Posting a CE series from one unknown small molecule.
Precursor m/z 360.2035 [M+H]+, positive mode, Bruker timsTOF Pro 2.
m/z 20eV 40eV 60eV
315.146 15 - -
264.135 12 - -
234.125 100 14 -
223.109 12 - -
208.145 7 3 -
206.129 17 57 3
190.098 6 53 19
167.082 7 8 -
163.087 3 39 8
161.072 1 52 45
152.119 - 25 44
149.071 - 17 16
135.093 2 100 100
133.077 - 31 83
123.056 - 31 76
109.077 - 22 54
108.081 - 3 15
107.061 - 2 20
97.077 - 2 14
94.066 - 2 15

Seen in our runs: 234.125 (C12H16N3O2+) tops the low-energy scan, 135.093 (C8H11N2+) tops the high-energy scan.
fragments	315.146 C16H19N4O3+, 264.135 C13H18N3O3+, 234.125 C12H16N3O2+, 223.109 C11H15N2O3+, 206.129 C11H16N3O+, 190.098 C10H12N3O+, 163.087 C9H11N2O+, 161.072 C9H9N2O+
formula	C18H25N5O3
smiles	CCc1onc(C)c1NC(=O)C1CC(=O)N(CC)C1c1cnn(C)c1C
